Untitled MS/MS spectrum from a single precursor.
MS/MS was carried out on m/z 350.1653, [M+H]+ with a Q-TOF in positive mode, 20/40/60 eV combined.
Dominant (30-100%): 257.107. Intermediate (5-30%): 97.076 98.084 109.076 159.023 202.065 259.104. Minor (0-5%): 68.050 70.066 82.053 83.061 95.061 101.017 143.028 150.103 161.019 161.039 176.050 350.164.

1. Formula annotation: C16H23N5O2S
2. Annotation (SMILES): c1(C)nc(S(=O)(=O)N2CCN(CCc3ccncc3)CC2)cn1C
